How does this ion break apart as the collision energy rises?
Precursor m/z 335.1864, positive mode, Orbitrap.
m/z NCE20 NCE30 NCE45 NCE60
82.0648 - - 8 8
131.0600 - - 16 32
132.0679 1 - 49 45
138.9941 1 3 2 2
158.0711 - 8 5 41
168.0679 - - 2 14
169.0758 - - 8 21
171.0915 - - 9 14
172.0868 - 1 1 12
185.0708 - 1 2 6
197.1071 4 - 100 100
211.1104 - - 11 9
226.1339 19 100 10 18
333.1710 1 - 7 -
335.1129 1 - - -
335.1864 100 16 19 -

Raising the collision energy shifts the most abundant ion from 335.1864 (C20H23N4O+) to 197.1071 (C13H13N2+).
What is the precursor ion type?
[M+H]+
MS2 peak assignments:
226.1339 C14H16N3+; 211.1104 C13H13N3+; 197.1071 C13H13N2+; 171.0915 C11H11N2+; 169.0758 C11H9N2+; 168.0679 C11H8N2+; 132.0679 C8H8N2+; 131.0600 C8H7N2+
What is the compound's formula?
C20H22N4O
What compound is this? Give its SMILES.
Cn1ccc(CN2CCC(c3ccc4cccnc4n3)CC2)cc1=O
